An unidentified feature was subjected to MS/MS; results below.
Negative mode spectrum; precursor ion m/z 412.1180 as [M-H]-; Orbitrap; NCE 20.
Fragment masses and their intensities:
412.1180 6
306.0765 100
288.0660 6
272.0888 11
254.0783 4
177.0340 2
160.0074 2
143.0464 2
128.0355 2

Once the [M-H]- adduct is accounted for, M = 412.1180 + 1.0073 = 413.1253 Da.
Mass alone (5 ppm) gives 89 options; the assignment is C17H23N3O7S, error -1.0 ppm, RDBE 8.
Major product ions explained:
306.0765 C10H16N3O6S-, loss of C7H6O
288.0660 C10H14N3O5S-, loss of C7H8O2
272.0888 C10H14N3O6-, loss of C7H8OS
254.0783 C10H12N3O5-, loss of C7H10O2S
Fragment-to-structure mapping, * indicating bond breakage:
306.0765 *SCC(NC(=O)CCC(N)C(=O)O)C(=O)NCC(=O)O
272.0888 *CC(NC(=O)CCC(N)C(=O)O)C(=O)NCC(=O)O
Can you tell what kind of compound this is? Organic acids and derivatives > Carboxylic acids and derivatives
What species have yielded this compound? Gastrodia elata
Identification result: S-(4-Hydroxybenzyl)glutathione (C17H23N3O7S) with SMILES NC(CCC(=O)NC(CSCc1ccc(O)cc1)C(=O)NCC(=O)O)C(=O)O.
